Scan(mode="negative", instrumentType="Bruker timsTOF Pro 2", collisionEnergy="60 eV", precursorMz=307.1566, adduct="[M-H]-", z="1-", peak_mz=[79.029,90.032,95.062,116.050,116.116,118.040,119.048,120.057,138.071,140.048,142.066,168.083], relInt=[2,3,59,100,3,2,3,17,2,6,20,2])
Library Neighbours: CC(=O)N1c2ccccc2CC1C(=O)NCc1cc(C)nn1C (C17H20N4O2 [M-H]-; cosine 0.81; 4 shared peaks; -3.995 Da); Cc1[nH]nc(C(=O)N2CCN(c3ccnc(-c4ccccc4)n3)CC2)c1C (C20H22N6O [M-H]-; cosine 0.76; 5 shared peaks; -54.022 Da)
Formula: C18H20N4O
Smiles: Cc1[nH]nc(C(=O)N2CCCC2C(C#N)c2ccccc2)c1C
